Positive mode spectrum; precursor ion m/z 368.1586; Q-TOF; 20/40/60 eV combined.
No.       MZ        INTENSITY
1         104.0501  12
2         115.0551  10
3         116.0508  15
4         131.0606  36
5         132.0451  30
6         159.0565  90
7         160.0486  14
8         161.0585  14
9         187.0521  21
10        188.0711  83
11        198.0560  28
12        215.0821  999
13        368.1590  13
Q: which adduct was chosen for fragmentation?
[M+H]+
What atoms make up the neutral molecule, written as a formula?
C18H20F3N3O2
Common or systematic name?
1-{[3-(2,3-dihydro-1,4-benzodioxin-6-yl)-1H-pyrazol-4-yl]methyl}-3-(trifluoromethyl)piperidine
Candidate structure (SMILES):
FC(F)(F)C1CCCN(Cc2c[nH]nc2-c2ccc3c(c2)OCCO3)C1
